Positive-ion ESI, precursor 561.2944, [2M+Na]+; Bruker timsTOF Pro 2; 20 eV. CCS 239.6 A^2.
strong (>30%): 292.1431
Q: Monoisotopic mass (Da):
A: 269.1528
Q: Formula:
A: C16H19N3O
Q: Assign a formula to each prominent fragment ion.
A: 292.1431 C16H19N3NaO+
